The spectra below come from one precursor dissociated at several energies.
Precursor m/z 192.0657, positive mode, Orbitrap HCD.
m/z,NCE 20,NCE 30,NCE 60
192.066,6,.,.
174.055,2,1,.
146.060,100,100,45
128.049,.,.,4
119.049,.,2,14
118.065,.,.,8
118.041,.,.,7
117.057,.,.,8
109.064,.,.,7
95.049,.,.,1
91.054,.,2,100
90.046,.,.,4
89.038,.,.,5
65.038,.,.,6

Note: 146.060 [C9H8NO+] is the top peak at low CE, replaced by 91.054 [C7H7+] once the energy is high.
1. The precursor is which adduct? [M+H]+
2. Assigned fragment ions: 146.060 C9H8NO+; 119.049 C8H7O+; 91.054 C7H7+
3. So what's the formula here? C10H9NO3
4. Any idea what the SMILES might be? O=C(O)CN1Cc2ccccc2C1=O
